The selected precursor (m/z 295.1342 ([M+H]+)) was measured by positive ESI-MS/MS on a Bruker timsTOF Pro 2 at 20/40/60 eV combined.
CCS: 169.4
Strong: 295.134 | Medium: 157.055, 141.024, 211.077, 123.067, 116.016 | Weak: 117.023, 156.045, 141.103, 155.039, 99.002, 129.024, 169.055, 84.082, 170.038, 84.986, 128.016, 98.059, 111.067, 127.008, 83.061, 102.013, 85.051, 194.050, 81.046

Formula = C12H18N6OS
Smiles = CCCCc1nc(CSc2nnc(N)n2C2CC2)no1
Name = 5-{[(5-butyl-1,2,4-oxadiazol-3-yl)methyl]sulfanyl}-4-cyclopropyl-4H-1,2,4-triazol-3-amine
